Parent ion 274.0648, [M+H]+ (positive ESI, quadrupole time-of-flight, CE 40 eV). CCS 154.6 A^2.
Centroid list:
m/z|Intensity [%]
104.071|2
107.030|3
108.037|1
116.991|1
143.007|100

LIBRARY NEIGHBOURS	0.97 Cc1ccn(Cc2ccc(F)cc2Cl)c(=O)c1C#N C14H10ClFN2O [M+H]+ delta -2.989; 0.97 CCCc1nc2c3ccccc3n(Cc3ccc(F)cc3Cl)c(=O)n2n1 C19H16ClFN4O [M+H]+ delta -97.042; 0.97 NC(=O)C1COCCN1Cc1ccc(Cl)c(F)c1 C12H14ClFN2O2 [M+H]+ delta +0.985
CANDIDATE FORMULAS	C7H10F3N3O5 (+1.0 ppm), C7H17Cl2N5S (-2.4 ppm), C12H13ClFNO3 (+2.7 ppm); 35 CHNOPSFCl formulas within 10 ppm
FORMULA	C12H13ClFNO3
RDBE	6
SMILES	COC(=O)C(C)NC(=O)Cc1ccc(F)cc1Cl
